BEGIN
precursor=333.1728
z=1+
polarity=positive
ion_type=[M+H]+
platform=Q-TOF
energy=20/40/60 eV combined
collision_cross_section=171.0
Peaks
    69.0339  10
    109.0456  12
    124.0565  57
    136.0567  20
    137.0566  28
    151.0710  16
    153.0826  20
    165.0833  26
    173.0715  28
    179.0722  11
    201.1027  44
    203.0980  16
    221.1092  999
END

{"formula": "C17H21FN4O2", "smiles": "CC(C)c1noc(C(C)Nc2ccc(F)c(N3CCCC3=O)c2)n1"}
